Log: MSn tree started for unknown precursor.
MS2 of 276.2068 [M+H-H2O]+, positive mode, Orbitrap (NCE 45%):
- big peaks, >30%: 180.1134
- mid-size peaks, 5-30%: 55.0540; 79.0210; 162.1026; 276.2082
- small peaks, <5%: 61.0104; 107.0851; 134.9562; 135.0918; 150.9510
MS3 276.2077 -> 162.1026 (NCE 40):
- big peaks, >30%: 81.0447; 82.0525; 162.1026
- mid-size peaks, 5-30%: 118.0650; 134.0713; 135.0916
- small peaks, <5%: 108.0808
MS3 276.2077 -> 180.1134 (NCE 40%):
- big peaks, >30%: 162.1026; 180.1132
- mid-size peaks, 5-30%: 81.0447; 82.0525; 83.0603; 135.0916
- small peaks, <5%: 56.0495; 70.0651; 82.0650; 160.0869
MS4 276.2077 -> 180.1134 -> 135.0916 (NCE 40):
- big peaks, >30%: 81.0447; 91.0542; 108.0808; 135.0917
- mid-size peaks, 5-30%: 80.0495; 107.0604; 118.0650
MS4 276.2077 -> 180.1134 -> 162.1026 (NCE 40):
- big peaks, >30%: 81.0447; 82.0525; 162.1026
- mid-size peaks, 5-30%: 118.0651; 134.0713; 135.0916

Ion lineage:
C16H26N3O+ -(C7H14O)-> C9H12N3+
C16H26N3O+ -(C7H12)-> C9H14N3O+ -(CH3NO)-> C8H11N2+
C16H26N3O+ -(C7H12)-> C9H14N3O+ -(H2O)-> C9H12N3+
formula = C16H27N3O2
class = Carboxylic acids and derivatives / Amino acids, peptides, and analogues
smiles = CC1CCC(n2cnc(CC(CCCN)C(=O)O)c2)CC1
